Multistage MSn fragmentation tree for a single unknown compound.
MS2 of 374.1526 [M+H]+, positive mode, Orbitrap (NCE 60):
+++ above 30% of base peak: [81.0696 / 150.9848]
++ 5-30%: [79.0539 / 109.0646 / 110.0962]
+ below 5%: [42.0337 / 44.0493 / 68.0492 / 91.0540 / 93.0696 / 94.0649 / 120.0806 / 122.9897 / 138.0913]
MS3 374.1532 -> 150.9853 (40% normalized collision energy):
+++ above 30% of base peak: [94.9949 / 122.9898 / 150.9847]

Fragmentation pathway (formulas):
C19H24N3O3S+ -(C12H21N3O)-> C7H3O2S+
{"formula": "C19H23N3O3S", "smiles": "c1c(C(=O)N2CCN(C(=O)C3CC34CCNCC4)CC2)sc2ccoc12"}
